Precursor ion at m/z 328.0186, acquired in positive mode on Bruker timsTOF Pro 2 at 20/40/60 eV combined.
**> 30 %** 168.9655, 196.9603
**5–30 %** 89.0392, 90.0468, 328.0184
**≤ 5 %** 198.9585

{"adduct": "[M+H]+", "neutral_mass": "327.0106", "fragments": "196.9603 C8H6BrO+, 168.9655 C7H6Br+, 90.0468 C7H6+", "formula": "C13H14BrNO4", "rdbe": "7", "smiles": "Cc1cc(Br)ccc1C(=O)N1CCOC(C(=O)O)C1"}
